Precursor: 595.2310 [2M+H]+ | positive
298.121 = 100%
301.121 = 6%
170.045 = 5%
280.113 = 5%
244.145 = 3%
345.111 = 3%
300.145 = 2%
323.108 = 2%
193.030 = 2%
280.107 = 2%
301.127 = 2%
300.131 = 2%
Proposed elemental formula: C15H20ClNO3. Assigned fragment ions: 298.121 C15H21ClNO3+. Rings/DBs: 6. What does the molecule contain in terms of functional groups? carboxylic acid, amide, benzene ring, aryl chloride. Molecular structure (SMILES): C(=O)(NC(C)(CC(=O)O)C(C)C)c1cccc(C)c1Cl. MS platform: Bruker timsTOF Pro 2. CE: 20 eV. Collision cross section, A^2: 230.5.
